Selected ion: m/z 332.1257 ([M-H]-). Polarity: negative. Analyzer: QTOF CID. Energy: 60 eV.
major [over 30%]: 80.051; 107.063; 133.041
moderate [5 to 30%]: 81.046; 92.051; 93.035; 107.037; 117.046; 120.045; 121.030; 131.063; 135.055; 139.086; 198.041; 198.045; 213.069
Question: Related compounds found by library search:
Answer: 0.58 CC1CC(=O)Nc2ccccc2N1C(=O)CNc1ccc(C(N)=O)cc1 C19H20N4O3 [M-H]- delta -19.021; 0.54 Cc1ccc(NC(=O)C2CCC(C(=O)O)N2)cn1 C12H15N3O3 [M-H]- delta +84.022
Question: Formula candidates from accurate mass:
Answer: C22H17F2N (+0.2 ppm), C16H19N3O5 (+1.5 ppm), C11H20ClN7O3 (+4.1 ppm); 54 CHNOPSFCl formulas within 10 ppm
Question: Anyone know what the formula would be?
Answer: C16H19N3O5
Question: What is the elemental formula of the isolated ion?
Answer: C16H18N3O5-
Question: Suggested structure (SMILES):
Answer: C1(C(=O)O)c2ccoc2CCN1C(=O)c1cnn(CCOC)c1C
